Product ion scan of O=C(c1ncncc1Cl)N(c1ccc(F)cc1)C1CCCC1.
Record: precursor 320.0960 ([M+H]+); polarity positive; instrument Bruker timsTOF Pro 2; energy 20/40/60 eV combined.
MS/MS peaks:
85.9795  40%; 95.0297  28%
112.9909  55%; 115.0066  24%
234.0233  100%; 252.0338  81%
